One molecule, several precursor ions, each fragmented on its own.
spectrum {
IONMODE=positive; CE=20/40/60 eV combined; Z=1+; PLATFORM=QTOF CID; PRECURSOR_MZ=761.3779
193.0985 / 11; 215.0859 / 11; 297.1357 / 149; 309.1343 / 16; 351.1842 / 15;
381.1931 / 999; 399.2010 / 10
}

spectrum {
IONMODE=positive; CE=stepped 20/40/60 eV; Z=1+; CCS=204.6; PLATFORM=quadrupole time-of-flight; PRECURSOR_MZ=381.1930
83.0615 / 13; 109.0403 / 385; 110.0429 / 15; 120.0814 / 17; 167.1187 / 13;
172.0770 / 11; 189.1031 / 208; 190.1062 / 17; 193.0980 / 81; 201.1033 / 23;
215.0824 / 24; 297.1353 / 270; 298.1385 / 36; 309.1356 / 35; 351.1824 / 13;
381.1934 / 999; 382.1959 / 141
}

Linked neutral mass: 380.1853 from 761.3779 as [2M+H]+; 380.1857 from 381.1930 as [M+H]+
formula	C21H24N4O3
fragments	from the [M+H]+ precursor, 309.1356 C17H17N4O2+; 297.1353 C16H17N4O2+; 193.0980 C10H13N2O2+; 189.1031 C11H13N2O+; 109.0403 C5H5N2O+
smiles	Cc1coc(-c2ccc(C)c(NC(=O)c3cnn(C4CCOCC4)c3C)c2)n1
